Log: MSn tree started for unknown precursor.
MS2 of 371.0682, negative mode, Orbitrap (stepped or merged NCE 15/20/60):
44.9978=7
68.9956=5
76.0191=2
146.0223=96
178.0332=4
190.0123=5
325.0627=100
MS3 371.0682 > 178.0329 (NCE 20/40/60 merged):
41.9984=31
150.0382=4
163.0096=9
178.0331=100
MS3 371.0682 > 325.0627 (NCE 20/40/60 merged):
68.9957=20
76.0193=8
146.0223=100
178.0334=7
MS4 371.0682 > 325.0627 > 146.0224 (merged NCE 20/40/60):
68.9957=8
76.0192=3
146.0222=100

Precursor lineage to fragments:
C16H14F3N2O3S- -(C7H6F3NO2)-> C9H8NOS-
C16H14F3N2O3S- -(CH2O2)-> C15H12F3N2OS- -(C9H9NOS)-> C6H3F3N-
- What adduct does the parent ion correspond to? [M+HCOO]-
- Top-ranked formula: C15H13F3N2OS
- Proposed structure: O=C(NCC1(c2ccsc2)CC1)c1ccc(C(F)(F)F)nc1
